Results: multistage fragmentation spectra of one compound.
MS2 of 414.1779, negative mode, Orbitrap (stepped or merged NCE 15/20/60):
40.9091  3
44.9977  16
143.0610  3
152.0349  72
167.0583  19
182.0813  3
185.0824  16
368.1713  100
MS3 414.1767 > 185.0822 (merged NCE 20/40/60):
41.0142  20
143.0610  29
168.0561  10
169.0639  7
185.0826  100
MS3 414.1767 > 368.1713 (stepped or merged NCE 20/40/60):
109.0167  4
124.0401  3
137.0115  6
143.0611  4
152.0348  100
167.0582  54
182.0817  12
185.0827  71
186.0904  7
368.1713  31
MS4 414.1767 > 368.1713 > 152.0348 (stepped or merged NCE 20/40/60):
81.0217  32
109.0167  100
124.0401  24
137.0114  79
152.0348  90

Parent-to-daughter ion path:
C20H24N5O5- -(CH2O2)-> C19H22N5O3-
Identify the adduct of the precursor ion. [M+HCOO]-. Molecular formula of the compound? C19H23N5O3. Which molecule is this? trimetrexate. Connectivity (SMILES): C(Nc1cc(OC)c(OC)c(OC)c1)c1ccc2nc(N)nc(N)c2c1C.
